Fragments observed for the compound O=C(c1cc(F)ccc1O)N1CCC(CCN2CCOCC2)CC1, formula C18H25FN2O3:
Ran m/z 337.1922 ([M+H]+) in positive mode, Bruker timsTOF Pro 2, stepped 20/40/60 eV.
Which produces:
strong (>30%): 112.1124 [C7H14N+] 337.1927 [C18H26FN2O3+]
medium (5-30%): 139.0193 [C7H4FO2+] 199.1809 [C11H23N2O+]
weak (<5%): 83.0294 [C5H4F+] 111.0243 [C6H4FO+]
